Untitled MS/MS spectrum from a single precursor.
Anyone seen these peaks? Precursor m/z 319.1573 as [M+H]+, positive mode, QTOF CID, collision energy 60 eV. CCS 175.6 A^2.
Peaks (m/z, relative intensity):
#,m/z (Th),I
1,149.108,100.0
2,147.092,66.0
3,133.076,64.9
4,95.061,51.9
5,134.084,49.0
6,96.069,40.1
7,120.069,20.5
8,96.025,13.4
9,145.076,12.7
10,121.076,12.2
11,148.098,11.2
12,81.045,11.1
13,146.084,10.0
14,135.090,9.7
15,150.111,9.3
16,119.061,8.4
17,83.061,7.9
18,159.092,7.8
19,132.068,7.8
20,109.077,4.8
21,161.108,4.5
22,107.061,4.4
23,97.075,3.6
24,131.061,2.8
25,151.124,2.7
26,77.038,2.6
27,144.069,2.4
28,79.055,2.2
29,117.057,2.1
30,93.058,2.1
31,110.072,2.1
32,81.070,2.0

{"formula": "C16H19FN4O2", "groups": "amide; pyridine; imidazole; aryl fluoride", "name": "5-fluoro-N-[(1-methyl-1H-imidazol-2-yl)(oxan-4-yl)methyl]pyridine-2-carboxamide", "smiles": "Cn1ccnc1C(NC(=O)c1ccc(F)cn1)C1CCOCC1"}
